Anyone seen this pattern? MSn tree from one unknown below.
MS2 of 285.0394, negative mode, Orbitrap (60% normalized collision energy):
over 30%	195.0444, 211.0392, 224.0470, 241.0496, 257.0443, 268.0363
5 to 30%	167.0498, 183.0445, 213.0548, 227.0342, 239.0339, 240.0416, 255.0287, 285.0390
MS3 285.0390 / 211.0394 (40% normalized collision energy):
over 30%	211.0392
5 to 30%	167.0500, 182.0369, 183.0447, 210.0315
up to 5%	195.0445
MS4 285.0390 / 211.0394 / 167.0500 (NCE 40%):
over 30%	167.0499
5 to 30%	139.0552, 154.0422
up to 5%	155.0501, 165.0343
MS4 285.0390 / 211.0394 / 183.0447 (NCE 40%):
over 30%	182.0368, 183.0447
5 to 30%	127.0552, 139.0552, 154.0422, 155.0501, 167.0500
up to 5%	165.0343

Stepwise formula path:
C15H9O6-, minus C2H2O3 gives C13H7O3-, minus CO2 gives C12H7O-
C15H9O6-, minus C2H2O3 gives C13H7O3-, minus CO gives C12H7O2-
1. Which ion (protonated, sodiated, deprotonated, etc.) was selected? [M-H]-
2. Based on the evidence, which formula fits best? C15H10O6
3. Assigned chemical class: Anthraquinones
4. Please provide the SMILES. O=C1c2cc(O)cc(O)c2C(=O)c2c(O)cc(CO)cc21
5. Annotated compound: Citreorosein
